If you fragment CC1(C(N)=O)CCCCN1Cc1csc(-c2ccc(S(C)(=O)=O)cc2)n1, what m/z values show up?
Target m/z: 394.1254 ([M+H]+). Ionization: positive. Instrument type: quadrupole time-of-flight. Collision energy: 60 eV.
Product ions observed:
m=70.9956 h=279,
m=82.0656 h=62 [C5H8N+],
m=96.0810 h=129 [C6H10N+],
m=97.0890 h=70 [C6H11N+],
m=98.0967 h=75 [C6H12N+],
m=120.0448 h=21 [C7H6NO+],
m=134.0971 h=20,
m=146.0188 h=22,
m=173.0304 h=48,
m=182.0277 h=363,
m=252.0154 h=1000 [C11H10NO2S2+],
m=270.1190 h=34
Ion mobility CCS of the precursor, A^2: 200.1
